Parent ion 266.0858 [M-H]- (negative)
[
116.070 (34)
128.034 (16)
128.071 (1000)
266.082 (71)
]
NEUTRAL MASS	267.0929
CANDIDATE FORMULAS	C11H11F2N5O (-0.3 ppm), C13H17NO3S (+0.6 ppm), C11H14FN5S (-8.7 ppm), C9H17NO8 (-8.8 ppm); 19 CHNOPSFCl formulas within 10 ppm
FORMULA	C13H17NO3S
GROUPS	carboxylic acid, amide, piperidine, thiophene
SMILES	Cc1ccc(CC(=O)N2CCCC(C(=O)O)C2)s1
NAME	1-[2-(5-methylthiophen-2-yl)acetyl]piperidine-3-carboxylic acid
INSTRUMENT	Bruker timsTOF Pro 2
COLLISION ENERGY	stepped 20/40/60 eV
CCS	176.1
